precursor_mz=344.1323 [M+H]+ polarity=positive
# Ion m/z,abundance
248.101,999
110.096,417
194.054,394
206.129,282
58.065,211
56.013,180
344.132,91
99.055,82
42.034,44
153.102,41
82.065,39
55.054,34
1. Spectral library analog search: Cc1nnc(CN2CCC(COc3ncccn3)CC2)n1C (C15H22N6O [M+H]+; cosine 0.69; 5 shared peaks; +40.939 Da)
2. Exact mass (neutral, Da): 343.1256
3. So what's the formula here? C14H16F3N5O2
4. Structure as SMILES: FC(F)(F)c1nnc(CN2CCCC(COc3ncccn3)C2)o1
5. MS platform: Orbitrap ID-X, MSn scans merged into one pseudo-MS2
6. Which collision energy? NCE 15/20/40/60 merged
